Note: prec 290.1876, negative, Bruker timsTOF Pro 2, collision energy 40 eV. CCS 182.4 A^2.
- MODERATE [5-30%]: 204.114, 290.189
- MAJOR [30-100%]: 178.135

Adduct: [M-H]-
Formula: C16H25N3O2
Groups: amide; pyrazole
Smiles: O=C(Nc1cc(C2CCCCCC2)[nH]n1)C1CCOCC1
Name: N-(5-cycloheptyl-1H-pyrazol-3-yl)oxane-4-carboxamide
